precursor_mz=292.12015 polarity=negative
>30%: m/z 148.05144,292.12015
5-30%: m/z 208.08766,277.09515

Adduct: [M-H]-
Neutral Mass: 293.1277
Formula: C16H15N5O
Rdbe: 12
Smiles: Cc1ccc2ncnc(N3Cc4nc(C)[nH]c(=O)c4C3)c2c1
Instrument: Orbitrap ID-X, MSn scans merged into one pseudo-MS2
Collision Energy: NCE 20/40/45/60 merged
